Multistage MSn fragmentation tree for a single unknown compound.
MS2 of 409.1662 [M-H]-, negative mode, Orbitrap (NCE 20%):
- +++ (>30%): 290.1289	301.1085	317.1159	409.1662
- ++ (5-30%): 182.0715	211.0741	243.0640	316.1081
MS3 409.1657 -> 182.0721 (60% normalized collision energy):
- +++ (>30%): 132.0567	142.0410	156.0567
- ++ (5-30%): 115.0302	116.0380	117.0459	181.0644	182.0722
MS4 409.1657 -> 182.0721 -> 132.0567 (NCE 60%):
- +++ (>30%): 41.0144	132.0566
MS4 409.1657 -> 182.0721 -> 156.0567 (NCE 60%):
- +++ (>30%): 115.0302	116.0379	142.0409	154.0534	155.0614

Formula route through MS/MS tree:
C25H21N4O2- -(C14H13NO2)-> C11H8N3- -(C4H2)-> C7H6N3-
C25H21N4O2- -(C14H13NO2)-> C11H8N3- -(C2H2)-> C9H6N3-
1. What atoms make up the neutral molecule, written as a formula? C25H22N4O2
2. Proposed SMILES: n12c(nc3ccccc31)NC(C)=C(C(=O)Nc1ccccc1)C2c1ccccc1OC
